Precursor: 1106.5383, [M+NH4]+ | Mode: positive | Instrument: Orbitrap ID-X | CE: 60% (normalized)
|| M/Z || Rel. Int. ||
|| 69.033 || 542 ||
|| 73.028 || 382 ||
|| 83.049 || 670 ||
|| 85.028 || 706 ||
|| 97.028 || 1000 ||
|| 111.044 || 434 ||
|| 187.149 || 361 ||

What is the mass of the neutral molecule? 1088.5040. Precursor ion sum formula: C52H84NO24+. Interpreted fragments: 97.028 C5H5O2+; 85.028 C4H5O2+; 73.028 C3H5O2+; 69.033 C4H5O+. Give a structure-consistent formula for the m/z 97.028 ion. C5H5O2+. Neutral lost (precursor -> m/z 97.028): C47H79NO22. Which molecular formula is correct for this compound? C52H80O24. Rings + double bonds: 13. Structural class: Lipids and lipid-like molecules > Prenol lipids > Terpene glycosides. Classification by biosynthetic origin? Terpenoids / Triterpenoids / Oleanane triterpenoids. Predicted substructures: carboxylic acid; ester; alcohol; glycoside. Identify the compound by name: 3-GluA-28-Xyl(1-4)Rha(1-2)Ara Medicagenic acid (NMR). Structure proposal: CC1OC(OC2C(OC(=O)C34CCC(C)(C)CC3C3=CCC5C6(C)CC(O)C(OC7OC(C(=O)O)C(O)C(O)C7O)C(C)(C(=O)O)C6CCC5(C)C3(C)CC4)OCC(O)C2O)C(O)C(O)C1OC1OCC(O)C(O)C1O.
